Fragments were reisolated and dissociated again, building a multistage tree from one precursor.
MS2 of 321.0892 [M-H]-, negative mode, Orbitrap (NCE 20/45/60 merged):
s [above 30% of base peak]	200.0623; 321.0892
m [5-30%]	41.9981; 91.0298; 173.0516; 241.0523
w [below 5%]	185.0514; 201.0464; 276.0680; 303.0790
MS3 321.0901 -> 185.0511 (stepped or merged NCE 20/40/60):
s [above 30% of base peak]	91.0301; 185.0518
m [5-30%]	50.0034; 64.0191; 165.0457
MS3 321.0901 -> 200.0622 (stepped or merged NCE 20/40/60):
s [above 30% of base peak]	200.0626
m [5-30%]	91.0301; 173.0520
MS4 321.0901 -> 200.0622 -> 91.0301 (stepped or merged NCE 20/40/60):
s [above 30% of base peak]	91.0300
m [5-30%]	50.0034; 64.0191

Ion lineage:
C16H10FN6O- -(C5H4N4O)-> C11H6FN2-
C16H10FN6O- -(C5H3N3O)-> C11H7FN3- -(C6H4FN)-> C5H3N2-
Question: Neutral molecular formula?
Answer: C16H11FN6O
Question: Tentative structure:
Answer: O=C(NNc1nc2cc(F)ccc2n2cccc12)c1cnccn1
